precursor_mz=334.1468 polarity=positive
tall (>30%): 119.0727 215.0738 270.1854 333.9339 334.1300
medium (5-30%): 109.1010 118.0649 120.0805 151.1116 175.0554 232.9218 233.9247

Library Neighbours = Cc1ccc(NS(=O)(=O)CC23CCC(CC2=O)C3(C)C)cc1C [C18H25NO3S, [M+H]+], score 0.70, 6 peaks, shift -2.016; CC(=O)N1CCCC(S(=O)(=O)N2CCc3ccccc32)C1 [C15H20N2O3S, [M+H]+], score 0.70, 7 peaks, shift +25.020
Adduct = [M+H]+
Neutral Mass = 333.1399
Candidate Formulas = C16H25F2NS2 (-0.4 ppm), C18H23NO3S (-1.0 ppm), C11H20FN7O2S (+3.6 ppm); 23 CHNOPSFCl formulas within 5 ppm
Formula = C18H23NO3S
Instrument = Orbitrap ID-X
Collision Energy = 20% (normalized)
